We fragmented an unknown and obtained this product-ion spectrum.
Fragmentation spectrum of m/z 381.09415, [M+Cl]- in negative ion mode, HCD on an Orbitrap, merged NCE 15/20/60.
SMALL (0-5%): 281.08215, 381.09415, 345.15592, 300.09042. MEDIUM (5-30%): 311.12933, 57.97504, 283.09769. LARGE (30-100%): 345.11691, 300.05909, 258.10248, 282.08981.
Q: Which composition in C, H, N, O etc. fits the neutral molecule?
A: C20H18N4S
Q: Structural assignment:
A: CCNC(=S)Nc1ccc(-c2nccc3c2[nH]c2ccccc23)cc1
